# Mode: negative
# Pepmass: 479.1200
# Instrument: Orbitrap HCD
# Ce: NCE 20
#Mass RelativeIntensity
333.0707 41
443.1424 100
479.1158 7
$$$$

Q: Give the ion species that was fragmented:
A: [M+Cl]-
Q: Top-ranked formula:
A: C18H28N4O5S2
Q: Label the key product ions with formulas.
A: 443.1424 C18H27N4O5S2-
Q: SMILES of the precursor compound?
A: CC(=O)Nc1ccc(S(=O)(=O)N2CCN(S(=O)(=O)N3CCCCCC3)CC2)cc1
